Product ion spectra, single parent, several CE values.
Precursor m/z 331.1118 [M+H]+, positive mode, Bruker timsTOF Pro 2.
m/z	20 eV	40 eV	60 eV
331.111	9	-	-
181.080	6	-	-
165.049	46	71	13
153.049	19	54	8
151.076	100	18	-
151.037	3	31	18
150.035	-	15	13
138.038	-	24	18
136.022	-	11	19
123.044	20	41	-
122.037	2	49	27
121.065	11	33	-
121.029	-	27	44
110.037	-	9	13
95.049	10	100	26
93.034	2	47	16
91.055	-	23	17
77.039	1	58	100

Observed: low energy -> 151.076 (C9H11O2+) base peak; high energy -> 77.039 (C6H5+) base peak.
Assign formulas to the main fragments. 165.049 C8H9N2S+; 153.049 C7H9N2S+; 151.076 C9H11O2+; 151.037 C8H7O3+; 138.038 C7H8NS+; 136.022 C7H6NS+; 123.044 C7H7O2+; 122.037 C7H6O2+
Deduce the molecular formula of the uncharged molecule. C17H18N2O3S
Suggested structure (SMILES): CCOc1ccccc1OCC(=O)Nc1sc(C)c(C)c1C#N
Compound: N-(3-cyano-4,5-dimethylthiophen-2-yl)-2-(2-ethoxyphenoxy)acetamide
